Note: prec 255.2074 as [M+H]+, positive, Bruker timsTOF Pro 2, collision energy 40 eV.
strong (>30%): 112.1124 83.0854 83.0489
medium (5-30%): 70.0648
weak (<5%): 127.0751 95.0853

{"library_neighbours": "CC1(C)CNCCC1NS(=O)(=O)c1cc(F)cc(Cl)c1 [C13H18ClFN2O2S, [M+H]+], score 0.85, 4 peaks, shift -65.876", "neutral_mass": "254.1994", "candidate_formulas": "C14H26N2O2 (+2.7 ppm), C7H23FN8O (+8.8 ppm)", "formula": "C14H26N2O2", "precursor_ion": "C14H27N2O2+", "smiles": "CC1(C)CNCCC1NC(=O)CC1CCOCC1"}
